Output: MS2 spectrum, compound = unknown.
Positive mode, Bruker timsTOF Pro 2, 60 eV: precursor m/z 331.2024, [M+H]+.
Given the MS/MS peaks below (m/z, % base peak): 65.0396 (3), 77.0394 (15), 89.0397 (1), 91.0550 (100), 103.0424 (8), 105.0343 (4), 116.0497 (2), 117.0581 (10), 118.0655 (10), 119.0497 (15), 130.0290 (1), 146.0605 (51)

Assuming [M+H]+, subtracting the adduct gives 331.2024 - 1.0073 = 330.1951 Da for the neutral.
Only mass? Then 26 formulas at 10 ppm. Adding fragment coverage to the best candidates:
C19H26N2O3 +2.4 ppm, 100%
C17H23FN6 -5.1 ppm, 92%
C13H27N6O2P +5.5 ppm, 76%
Discriminating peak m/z 105.0343: C19H26N2O3 explains as C7H5O+; C17H23FN6 has no candidate.
Most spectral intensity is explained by C19H26N2O3; it sits at +2.4 ppm with RDBE 8.
Explained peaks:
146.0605 C9H8NO+, loss of C10H19NO2
119.0497 C8H7O+, loss of C11H20N2O2
118.0655 C8H8N+, loss of C11H19NO3
91.0550 C7H7+, loss of C12H20N2O3; benzyl/tropylium
77.0394 C6H5+, loss of C13H22N2O3; phenyl
Annotation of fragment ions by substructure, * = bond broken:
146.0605 *Cc1ccc(OC)c(C#N)c1
119.0497 *Cc1ccc(OC)c(*)c1
118.0655 *Cc1ccc(*)c(C#N)c1
Confirmed: C1(C2COCCN2Cc2ccc(OC)c(C#N)c2)CCCC1OC (C19H26N2O3).
